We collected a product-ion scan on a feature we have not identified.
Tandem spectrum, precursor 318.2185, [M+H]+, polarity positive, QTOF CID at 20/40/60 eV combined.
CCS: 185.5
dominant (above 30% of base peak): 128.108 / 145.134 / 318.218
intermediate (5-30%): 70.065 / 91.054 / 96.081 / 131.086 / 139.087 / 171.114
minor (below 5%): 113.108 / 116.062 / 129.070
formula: C18H27N3O2
smiles: COCCN1CCC(NC(=O)NC2CC(c3ccccc3)C2)C1
